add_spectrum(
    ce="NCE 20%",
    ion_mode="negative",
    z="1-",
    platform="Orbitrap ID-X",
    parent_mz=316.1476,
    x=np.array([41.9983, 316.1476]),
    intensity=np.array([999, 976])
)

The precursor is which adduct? [M-H]-
Neutral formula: C17H20FN3O2
Candidate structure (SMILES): Cc1noc(C2(NC(=O)Cc3ccc(F)cc3)CCCCC2)n1
